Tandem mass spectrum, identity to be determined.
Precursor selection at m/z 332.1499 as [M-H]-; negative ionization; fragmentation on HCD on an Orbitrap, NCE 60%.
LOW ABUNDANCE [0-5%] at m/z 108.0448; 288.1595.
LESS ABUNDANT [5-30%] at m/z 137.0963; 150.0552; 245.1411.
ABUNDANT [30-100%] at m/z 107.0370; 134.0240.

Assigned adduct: [M-H]-. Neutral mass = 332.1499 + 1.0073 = 333.1572 Da.
Candidate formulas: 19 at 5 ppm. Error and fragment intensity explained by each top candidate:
C16H25F2NO2S -0.7 ppm, 100%
C18H23NO5 -1.3 ppm, 100%
C12H24N5O4P +1.8 ppm, 98%
C11H20FN7O4 +3.3 ppm, 98%
C11H23N7O3S -3.4 ppm, 100%
Tied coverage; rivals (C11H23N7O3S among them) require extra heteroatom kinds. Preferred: C18H23NO5, -1.3 ppm, RDBE 8.
Identify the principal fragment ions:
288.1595 C17H22NO3-, loss of carbon dioxide (CO2)
150.0552 C8H8NO2-, loss of C10H14O3
137.0963 C9H13O-, loss of C9H9NO4
134.0240 C7H4NO2-, loss of C11H18O3
107.0370 C6H5NO-, loss of C12H17O4
Substructure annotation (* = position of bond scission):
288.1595 *c1cc(OC(C)=O)ccc1NC(=O)CCC1CCCCC1
150.0552 *Nc1ccc(OC(C)=O)cc1*
137.0963 *C(=O)CCC1CCCCC1
134.0240 *Nc1ccc(*)cc1C(=O)O
Output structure CC(=O)Oc1ccc(NC(=O)CCC2CCCCC2)c(C(=O)O)c1, formula C18H23NO5.
